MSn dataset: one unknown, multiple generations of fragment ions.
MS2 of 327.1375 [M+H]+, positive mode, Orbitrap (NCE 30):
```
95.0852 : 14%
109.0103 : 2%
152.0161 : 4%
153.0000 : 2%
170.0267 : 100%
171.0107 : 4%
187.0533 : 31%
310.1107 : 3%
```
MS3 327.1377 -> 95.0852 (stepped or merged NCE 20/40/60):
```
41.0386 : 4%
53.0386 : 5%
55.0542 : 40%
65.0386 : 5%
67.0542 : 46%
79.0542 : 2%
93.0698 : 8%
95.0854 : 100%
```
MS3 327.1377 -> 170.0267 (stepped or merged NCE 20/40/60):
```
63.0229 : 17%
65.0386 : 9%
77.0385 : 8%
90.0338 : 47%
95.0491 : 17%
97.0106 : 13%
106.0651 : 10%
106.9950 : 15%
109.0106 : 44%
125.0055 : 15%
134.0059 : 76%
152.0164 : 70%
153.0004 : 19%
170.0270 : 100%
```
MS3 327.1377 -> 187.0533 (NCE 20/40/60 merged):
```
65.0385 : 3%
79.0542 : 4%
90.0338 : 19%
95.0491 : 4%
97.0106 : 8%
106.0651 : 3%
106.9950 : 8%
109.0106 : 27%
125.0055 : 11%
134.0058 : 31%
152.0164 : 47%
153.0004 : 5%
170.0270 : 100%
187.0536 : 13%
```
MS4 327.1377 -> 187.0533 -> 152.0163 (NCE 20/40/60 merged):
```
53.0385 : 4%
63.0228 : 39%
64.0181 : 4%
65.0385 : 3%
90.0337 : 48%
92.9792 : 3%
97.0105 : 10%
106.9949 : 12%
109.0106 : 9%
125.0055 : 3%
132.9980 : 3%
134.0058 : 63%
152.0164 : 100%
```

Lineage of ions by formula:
C15H23N2O4S+ -(C8H12N2O4S)-> C7H11+
C15H23N2O4S+ -(C8H15NO2)-> C7H8NO2S+
C15H23N2O4S+ -(C8H12O2)-> C7H11N2O2S+ -(H5NO)-> C7H6NOS+
Question: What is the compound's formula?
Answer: C15H22N2O4S
Question: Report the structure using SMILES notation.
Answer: NS(=O)(=O)c1ccccc1CNC(=O)C(O)C1CCCCC1
